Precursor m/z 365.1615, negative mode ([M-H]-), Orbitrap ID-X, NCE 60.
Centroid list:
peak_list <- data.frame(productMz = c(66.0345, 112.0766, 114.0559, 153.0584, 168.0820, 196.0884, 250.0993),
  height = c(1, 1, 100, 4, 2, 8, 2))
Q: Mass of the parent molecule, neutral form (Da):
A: 366.1692
Q: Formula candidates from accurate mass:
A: C20H22N4O3 (-1.1 ppm), C14H23N8O2P (+1.7 ppm), C12H24ClFN8O2 (-1.9 ppm), C17H31FO3S2 (-3.0 ppm), C17H28F2O4S (+3.1 ppm); 32 CHNOPSFCl formulas within 5 ppm
Q: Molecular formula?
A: C20H22N4O3
Q: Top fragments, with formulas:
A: 196.0884 C12H10N3-, 114.0559 C5H8NO2-
Q: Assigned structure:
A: Cc1nc2c3ccccc3nn2c(C)c1CCC(=O)N1CCCC1C(=O)O
